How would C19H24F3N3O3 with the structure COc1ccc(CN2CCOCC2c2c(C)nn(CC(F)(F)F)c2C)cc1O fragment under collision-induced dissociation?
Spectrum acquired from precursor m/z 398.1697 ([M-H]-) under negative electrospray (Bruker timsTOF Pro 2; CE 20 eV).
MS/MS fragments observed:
328.146 4% = C18H19FN3O2- | 338.152 64% = C19H20N3O3- | 339.160 2% | 358.157 11% = C19H21FN3O3- | 378.164 100% = C19H22F2N3O3- |
398.170 24% = C19H23F3N3O3-
